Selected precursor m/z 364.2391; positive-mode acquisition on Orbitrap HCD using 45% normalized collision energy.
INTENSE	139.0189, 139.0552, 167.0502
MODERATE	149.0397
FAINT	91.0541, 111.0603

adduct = [M+H]+
formula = C20H30FN3O2
precursor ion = C20H31FN3O2+
fragments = 167.0502 C9H8FO2+; 149.0397 C9H6FO+; 139.0552 C8H8FO+; 139.0189 C7H4FO2+
rdbe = 7
smiles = CCOc1c(F)cccc1C(=O)N1CCC(CN2CCN(C)CC2)CC1
